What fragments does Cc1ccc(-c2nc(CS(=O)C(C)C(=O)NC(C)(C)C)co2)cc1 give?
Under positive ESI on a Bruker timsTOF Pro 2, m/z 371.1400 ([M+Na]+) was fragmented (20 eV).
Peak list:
(150.089, 16.3)[C7H13NNaO+] (151.097, 11.9)[C7H14NNaO+] (198.056, 6.8)[C7H13NNaO2S+] (199.064, 57.5)[C7H14NNaO2S+] (201.063, 3.6) (243.033, 9.4)[C11H10NNaO2S+] (244.040, 43.8)[C11H11NNaO2S+] (246.038, 3.2)
(371.140, 100.0)[C18H24N2NaO3S+]
